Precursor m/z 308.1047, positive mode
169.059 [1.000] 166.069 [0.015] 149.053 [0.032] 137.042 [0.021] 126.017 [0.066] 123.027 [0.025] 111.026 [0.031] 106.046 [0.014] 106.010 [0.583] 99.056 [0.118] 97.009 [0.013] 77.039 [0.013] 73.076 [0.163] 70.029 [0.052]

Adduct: [M+H]+
Candidate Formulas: C12H16F3N3OS (+2.6 ppm), C9H17N5O5S (+7.8 ppm), C14H15ClFN5 (-8.4 ppm); 48 CHNOPSFCl formulas within 10 ppm
Formula: C12H16F3N3OS
Precursor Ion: C12H17F3N3OS+
Smiles: O=C(NCCN1CCc2sccc2C1)NCC(F)(F)F
Instrument: Bruker timsTOF Pro 2
Collision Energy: 60 eV
Ccs: 165.1
